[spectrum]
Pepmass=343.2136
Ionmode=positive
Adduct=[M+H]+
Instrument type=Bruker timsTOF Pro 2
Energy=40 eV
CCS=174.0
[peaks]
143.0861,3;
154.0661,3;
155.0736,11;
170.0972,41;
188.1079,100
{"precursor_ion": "C19H27N4O2+", "formula": "C19H26N4O2", "rdbe": "9", "smiles": "Cc1ccc(N2CCCC2)c(C(=O)N2CCC3C(C2)NC(=O)N3C)c1", "name": "(3aR,7aS)-1-methyl-5-[5-methyl-2-(pyrrolidin-1-yl)benzoyl]-octahydro-1H-imidazo[4,5-c]pyridin-2-one"}
